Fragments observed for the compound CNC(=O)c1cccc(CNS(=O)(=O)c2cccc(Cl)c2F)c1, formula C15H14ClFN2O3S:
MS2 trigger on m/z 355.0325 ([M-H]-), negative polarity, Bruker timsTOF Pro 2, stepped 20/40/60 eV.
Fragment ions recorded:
MZ: 64.9700, 102.0349, 111.0008, 174.9626, 271.0638, 278.0050, 335.0263, 355.0322
Rel. Int.: 0.052, 0.075, 0.133, 0.963, 0.047, 0.181, 0.713, 1.000
ion: HO2S-, C7H4N-, C6H4Cl-, C6H4ClO2S-, -, C13H9ClNO2S-, C15H12ClN2O3S-, C15H13ClFN2O3S-
CCS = 175.8
